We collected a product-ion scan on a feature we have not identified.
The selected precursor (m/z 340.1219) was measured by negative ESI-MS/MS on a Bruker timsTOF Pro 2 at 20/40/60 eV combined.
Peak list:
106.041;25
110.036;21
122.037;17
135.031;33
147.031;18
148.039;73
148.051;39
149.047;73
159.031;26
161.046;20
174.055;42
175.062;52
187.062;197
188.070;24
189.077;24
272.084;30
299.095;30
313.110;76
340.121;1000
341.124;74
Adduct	[M-H]-
Formula	C17H16FN5O2
Smiles	c1cc(CN2CCC(Nc3ncnc4onc(C)c34)C2=O)ccc1F
